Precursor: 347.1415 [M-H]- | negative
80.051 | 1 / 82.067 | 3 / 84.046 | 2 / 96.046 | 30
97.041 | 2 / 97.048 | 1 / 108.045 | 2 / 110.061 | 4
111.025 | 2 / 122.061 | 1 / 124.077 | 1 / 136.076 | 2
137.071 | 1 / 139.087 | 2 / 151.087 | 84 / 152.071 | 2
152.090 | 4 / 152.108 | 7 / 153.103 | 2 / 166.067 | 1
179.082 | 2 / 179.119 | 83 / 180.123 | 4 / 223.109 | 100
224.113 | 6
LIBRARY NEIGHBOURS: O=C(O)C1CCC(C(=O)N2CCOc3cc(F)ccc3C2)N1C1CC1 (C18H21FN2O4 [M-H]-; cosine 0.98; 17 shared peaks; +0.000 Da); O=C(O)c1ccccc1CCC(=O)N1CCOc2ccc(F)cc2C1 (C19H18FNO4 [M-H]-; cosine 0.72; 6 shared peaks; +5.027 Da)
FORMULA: C18H21FN2O4
PRECURSOR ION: C18H20FN2O4-
SMILES: O=C(O)C1CCC(C(=O)N2CCOc3ccc(F)cc3C2)N1C1CC1
INSTRUMENT: Bruker timsTOF Pro 2
COLLISION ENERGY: 40 eV
CCS: 179.5
